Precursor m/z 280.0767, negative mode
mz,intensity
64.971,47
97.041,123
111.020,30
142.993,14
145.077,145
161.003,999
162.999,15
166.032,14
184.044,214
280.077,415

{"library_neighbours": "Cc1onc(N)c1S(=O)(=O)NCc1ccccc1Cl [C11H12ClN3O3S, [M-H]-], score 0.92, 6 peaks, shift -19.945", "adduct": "[M-H]-", "neutral_mass": "281.0834", "candidate_formulas": "C20H11NO (-0.3 ppm), C12H15N3O3S (+2.0 ppm), C17H12FNO2 (-4.4 ppm), C12H15F4NS (-7.7 ppm), C9H19N3O3S2 (-10.0 ppm); 33 CHNOPSFCl formulas within 10 ppm", "formula": "C12H15N3O3S", "fragments": "184.044 C8H10NO2S-; 161.003 C4H5N2O3S-; 97.041 C4H5N2O-", "smiles": "Cc1ccc(CNS(=O)(=O)c2c(N)noc2C)cc1", "instrument": "Bruker timsTOF Pro 2", "collision_energy": "20 eV", "ccs": "164.4"}
